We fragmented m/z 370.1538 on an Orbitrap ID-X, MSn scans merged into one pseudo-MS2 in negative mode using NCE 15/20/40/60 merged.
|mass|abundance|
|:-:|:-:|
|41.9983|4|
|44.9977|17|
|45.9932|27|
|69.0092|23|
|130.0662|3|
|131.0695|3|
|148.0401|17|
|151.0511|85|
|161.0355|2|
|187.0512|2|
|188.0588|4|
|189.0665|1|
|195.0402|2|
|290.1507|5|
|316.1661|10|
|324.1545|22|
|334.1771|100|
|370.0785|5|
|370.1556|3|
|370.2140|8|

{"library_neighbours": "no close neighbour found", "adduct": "[M+Cl]-", "formula": "C17H25N3O4", "smiles": "Cc1c(NC(=O)C(C)N2CCCC(C(C)O)C2)cccc1[N+](=O)[O-]"}
